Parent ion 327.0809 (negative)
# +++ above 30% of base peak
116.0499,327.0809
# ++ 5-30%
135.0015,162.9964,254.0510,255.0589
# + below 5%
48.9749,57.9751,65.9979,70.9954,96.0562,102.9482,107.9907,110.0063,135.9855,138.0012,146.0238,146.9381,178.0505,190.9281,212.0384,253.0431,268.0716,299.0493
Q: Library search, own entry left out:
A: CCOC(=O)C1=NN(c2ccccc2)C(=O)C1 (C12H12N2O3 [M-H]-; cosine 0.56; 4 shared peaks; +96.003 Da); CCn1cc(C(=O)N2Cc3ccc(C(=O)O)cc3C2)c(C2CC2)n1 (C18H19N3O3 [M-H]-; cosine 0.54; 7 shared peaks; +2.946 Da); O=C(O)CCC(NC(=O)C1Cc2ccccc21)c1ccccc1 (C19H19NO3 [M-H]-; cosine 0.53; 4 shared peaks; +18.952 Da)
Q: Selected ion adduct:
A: [M-H]-
Q: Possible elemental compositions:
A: C17H16N2O3S (0.0 ppm), C12H19F2O6P (-1.7 ppm), C14H20ClF3OS (+1.9 ppm), C12H23Cl2N2O2P (+2.3 ppm); 40 CHNOPSFCl formulas within 5 ppm
Q: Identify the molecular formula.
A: C17H16N2O3S
Q: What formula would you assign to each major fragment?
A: 255.0589 C14H11N2OS-; 254.0510 C14H10N2OS-; 162.9964 C7H3N2OS-; 135.0015 C6H3N2S-
Q: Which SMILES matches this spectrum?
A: CCOC(=O)c1sc2nc(Cc3ccccc3)[nH]c(=O)c2c1C
Q: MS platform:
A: Orbitrap ID-X
Q: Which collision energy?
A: merged NCE 20/60
